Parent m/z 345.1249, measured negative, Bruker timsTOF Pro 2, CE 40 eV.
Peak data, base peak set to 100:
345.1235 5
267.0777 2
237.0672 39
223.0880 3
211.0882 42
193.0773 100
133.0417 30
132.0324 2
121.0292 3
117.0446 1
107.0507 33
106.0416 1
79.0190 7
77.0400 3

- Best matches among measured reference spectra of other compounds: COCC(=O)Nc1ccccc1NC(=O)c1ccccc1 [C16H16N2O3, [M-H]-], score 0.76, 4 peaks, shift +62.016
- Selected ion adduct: [M-H]-
- Formulas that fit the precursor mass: C21H18N2O3 (+1.3 ppm), C8H21Cl2FN10 (+2.9 ppm), C19H15FN6 (-5.9 ppm), C14H29ClFO2PS (+6.7 ppm), C13H19FN4O6 (+9.6 ppm); 78 CHNOPSFCl formulas within 10 ppm
- Give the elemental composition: C21H18N2O3
- SMILES: O=C(Nc1ccccc1NC(=O)c1ccoc1C1CC1)c1ccccc1
